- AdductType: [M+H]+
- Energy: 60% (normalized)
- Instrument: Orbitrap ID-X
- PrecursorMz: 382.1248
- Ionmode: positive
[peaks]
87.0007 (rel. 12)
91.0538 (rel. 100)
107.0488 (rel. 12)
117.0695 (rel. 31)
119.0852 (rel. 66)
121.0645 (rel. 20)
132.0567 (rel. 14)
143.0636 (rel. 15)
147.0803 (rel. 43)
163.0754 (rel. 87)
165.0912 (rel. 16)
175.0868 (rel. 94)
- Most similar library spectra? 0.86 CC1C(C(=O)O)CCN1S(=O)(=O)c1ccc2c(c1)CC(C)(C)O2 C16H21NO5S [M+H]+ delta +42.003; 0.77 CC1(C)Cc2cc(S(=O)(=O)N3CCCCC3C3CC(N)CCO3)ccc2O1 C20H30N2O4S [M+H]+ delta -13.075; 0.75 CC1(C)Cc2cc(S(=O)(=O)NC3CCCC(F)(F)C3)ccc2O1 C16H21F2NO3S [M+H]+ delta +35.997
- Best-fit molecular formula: C17H23N3O3S2
- Which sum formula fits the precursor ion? C17H24N3O3S2+
- Predicted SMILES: CC(C)(C)c1nnc(CNS(=O)(=O)c2ccc3c(c2)CC(C)(C)O3)s1
